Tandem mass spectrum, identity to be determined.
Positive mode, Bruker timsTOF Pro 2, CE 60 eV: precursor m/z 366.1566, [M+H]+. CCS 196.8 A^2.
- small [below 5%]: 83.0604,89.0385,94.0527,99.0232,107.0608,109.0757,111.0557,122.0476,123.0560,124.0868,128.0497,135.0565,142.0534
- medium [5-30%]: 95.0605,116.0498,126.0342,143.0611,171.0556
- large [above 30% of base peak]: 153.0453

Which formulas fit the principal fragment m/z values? 153.0453 C10H5N2+; 143.0611 C9H7N2+; 126.0342 C9H4N+; 116.0498 C8H6N+; 95.0605 C5H7N2+
Suggest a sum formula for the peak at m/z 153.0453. C10H5N2+
Precursor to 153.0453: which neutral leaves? C9H15N3O3
Provide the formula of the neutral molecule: C19H19N5O3
Degrees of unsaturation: 13
Proposed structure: CN1C(=O)COC(C(=O)N2CCc3c(C#N)cccc32)C1c1cnn(C)c1
